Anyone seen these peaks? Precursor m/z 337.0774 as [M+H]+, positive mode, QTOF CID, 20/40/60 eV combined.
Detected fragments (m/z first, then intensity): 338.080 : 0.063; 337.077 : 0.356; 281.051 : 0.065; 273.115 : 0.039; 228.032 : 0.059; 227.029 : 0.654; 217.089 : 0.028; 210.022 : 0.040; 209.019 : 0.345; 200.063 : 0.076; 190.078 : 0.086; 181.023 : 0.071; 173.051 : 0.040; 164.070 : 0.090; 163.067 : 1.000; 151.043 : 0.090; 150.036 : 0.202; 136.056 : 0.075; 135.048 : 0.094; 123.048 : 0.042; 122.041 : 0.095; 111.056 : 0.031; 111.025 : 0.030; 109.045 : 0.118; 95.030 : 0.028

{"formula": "C14H13FN4O3S", "smiles": "CCc1nc(CS(=O)(=O)c2nccn2-c2cccc(F)c2)no1", "name": "5-ethyl-3-({[1-(3-fluorophenyl)-1H-imidazol-2-yl]sulfonyl}methyl)-1,2,4-oxadiazole"}
